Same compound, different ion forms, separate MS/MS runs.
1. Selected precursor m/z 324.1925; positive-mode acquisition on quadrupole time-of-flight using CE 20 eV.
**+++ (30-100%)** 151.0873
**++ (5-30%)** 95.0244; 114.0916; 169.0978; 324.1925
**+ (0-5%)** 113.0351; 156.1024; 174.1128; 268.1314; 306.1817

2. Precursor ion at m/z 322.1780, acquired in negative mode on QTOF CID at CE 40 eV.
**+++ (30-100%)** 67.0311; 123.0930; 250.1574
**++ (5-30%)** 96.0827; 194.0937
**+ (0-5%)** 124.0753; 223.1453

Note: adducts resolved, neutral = 323.1852 from 324.1925 as [M+H]+; 323.1853 from 322.1780 as [M-H]-.
Question: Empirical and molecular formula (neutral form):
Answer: C16H25N3O4
Question: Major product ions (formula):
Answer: from the [M+H]+ precursor, 306.1817 C16H24N3O3+; 156.1024 C8H14NO2+; 151.0873 C8H11N2O+; 114.0916 C6H12NO+; 95.0244 C4H3N2O+
Question: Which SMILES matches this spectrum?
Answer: CC(C)(C)n1cc(C(=O)N(CCC(=O)O)C2CCOCC2)cn1
